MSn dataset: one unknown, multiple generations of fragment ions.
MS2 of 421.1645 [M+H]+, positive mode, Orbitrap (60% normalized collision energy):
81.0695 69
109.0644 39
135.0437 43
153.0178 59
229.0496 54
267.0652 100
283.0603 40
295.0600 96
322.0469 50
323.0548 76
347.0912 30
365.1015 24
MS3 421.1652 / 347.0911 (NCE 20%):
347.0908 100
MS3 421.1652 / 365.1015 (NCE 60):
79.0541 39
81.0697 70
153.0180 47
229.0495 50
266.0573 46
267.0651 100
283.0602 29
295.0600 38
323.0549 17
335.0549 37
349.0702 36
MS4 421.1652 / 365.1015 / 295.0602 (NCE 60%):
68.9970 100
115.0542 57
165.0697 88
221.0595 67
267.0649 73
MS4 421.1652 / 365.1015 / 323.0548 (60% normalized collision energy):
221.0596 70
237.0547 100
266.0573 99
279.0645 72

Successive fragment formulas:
C25H25O6+, minus C4H10O gives C21H15O5+
C25H25O6+, minus C4H8 gives C21H17O6+, minus C4H6O gives C17H11O5+
C25H25O6+, minus C4H8 gives C21H17O6+, minus C3H6 gives C18H11O6+
1. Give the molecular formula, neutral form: C25H24O6
2. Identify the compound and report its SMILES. CC(C)=CCc1c(-c2ccc(O)c3c2OC(C)(C)C=C3)oc2cc(O)cc(O)c2c1=O
3. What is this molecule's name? Kuwanon A
